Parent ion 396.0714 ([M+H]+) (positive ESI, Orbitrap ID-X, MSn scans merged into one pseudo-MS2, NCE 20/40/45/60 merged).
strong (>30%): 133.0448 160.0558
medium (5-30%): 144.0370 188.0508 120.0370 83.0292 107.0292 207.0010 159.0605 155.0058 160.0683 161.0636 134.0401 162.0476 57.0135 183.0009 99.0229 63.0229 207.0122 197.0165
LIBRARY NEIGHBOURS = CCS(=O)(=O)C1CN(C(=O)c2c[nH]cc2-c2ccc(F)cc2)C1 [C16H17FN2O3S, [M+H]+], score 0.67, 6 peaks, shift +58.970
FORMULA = C18H13ClF3N3O2
RDBE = 12
SMILES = COC(=O)C1=C(C)NC(c2ncc(F)cc2F)=NC1c1ccc(F)cc1Cl
NAME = Bay 41-4109 racemate
